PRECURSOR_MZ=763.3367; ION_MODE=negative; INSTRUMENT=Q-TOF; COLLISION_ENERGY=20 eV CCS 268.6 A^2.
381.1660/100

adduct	[2M-H]-
formula	C17H21F3N6O
